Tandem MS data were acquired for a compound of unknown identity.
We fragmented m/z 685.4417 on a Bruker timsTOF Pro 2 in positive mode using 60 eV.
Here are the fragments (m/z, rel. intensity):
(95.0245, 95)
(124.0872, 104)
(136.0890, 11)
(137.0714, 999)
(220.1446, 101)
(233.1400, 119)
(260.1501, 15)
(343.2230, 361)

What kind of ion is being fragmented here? [2M+H]+. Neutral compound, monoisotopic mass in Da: 342.2168. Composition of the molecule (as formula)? C18H26N6O. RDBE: 9. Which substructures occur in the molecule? amide, piperidine, pyrazole. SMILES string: n1nc(C)ccc1N(C)C1CCN(C(=O)c2cnn(C(C)C)c2)CC1.
